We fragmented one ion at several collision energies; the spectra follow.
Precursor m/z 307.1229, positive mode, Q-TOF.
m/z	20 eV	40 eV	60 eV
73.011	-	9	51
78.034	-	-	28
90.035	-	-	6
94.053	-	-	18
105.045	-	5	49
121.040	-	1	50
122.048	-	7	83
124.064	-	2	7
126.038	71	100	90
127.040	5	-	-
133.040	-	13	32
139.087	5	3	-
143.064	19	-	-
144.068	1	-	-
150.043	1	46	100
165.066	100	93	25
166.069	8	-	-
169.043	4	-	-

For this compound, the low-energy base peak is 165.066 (C8H9N2O2+) and the high-energy base peak is 150.043 (C7H6N2O2+).
adduct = [M+H]+
formula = C14H18N4O2S
name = 1-(6-methoxy-2-methylpyridin-3-yl)-3-[1-(5-methyl-1,3-thiazol-2-yl)ethyl]urea
smiles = COc1ccc(NC(=O)NC(C)c2ncc(C)s2)c(C)n1
